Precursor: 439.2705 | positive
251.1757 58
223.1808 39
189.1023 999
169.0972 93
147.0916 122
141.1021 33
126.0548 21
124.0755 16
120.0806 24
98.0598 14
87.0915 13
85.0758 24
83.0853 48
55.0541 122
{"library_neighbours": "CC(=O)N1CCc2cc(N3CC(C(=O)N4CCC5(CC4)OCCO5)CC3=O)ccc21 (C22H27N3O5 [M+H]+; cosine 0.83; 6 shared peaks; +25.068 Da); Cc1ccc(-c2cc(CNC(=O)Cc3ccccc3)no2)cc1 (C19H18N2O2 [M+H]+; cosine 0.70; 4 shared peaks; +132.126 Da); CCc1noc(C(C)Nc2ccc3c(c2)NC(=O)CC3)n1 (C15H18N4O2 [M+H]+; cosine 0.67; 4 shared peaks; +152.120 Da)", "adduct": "[M+H]+", "formula": "C25H34N4O3", "precursor_ion": "C25H35N4O3+", "fragments": "189.1023 C11H13N2O+, 147.0916 C9H11N2+, 55.0541 C4H7+", "smiles": "CC(=O)N1CCc2cc(N3CC(C(=O)N4CCN(C5CCCCC5)CC4)CC3=O)ccc21", "name": "1-(1-ACETYL-2,3-DIHYDRO-1H-INDOL-5-YL)-4-(4-CYCLOHEXYLPIPERAZINE-1-CARBONYL)PYRROLIDIN-2-ONE", "instrument": "Orbitrap ID-X", "collision_energy": "NCE 60%"}
